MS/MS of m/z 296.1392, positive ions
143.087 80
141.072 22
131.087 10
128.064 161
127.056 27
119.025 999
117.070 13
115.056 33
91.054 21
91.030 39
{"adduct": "[M+H]+", "formula": "C17H17N3O2", "smiles": "N#Cc1cc(C(=O)NCC2CCOC2c2ccccc2)c[nH]1", "instrument": "Bruker timsTOF Pro 2", "collision_energy": "40 eV", "ccs": "175.5"}
